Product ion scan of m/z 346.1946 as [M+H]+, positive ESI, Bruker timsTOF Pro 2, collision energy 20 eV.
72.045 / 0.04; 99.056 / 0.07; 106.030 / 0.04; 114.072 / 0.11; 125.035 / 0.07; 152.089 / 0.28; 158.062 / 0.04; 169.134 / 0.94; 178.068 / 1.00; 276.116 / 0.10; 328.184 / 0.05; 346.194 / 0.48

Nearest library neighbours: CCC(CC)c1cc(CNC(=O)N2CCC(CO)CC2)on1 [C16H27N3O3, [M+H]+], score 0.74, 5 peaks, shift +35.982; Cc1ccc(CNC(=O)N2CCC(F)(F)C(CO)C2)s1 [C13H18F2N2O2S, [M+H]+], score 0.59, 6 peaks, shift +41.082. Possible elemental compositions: C19H27N3OS (-0.5 ppm), C15H30ClF2NO3 (-2.6 ppm), C16H25F2N3O3 (+2.7 ppm); 38 CHNOPSFCl formulas within 10 ppm. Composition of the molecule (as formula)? C16H25F2N3O3. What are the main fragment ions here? 178.068 C7H10F2NO2+; 169.134 C9H17N2O+; 152.089 C6H12F2NO+. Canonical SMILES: CCC(CC)c1cc(CNC(=O)N2CCC(F)(F)C(CO)C2)on1.
